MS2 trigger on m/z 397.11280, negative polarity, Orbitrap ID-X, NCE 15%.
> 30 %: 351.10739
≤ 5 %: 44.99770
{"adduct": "[M+HCOO]-", "neutral_mass": "352.1147", "formula": "C16H15F3N4O2", "fragments": "351.10739 C16H14F3N4O2-", "smiles": "Cc1nn(CC(F)(F)F)cc1C(=O)Nc1ccc2c(c1)C(=O)NCC2"}
